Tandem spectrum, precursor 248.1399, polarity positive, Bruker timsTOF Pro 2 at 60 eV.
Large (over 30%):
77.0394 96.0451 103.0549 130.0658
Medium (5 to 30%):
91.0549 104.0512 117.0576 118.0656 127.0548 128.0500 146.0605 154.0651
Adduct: [M+H]+
Formula: C13H17N3O2
Groups: amide, lactam, aniline nitrogen, benzene ring
Smiles: CNC(=O)c1ccccc1NC1CCN(C)C1=O
